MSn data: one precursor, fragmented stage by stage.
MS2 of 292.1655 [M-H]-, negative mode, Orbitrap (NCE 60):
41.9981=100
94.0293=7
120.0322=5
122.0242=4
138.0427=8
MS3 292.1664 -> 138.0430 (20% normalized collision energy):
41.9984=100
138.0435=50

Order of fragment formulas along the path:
C15H22N3O3- -(C9H16NO)-> C6H6N2O2-
Formula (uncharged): C15H23N3O3
Putative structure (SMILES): Cc1[nH]c(=O)[nH]c(=O)c1CC(=O)N1CC(C)CCCC1C
